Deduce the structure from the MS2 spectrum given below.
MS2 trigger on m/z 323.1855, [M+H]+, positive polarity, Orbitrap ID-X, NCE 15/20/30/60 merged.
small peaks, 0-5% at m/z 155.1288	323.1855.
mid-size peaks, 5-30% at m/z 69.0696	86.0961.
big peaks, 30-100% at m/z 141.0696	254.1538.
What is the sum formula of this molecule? C19H22N4O. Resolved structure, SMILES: CC(C)C(Cn1ccnn1)NC(=O)Cc1cccc2ccccc12.
